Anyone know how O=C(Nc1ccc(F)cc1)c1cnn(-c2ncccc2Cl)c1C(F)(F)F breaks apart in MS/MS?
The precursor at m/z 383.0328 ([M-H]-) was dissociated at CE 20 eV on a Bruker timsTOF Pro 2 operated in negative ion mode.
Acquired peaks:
strong (>30%): 210.028 246.005 271.984 383.032
medium (5-30%): 127.007 221.029 238.024
weak (<5%): 205.992 225.999 236.007 347.056
Collision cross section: 193.1
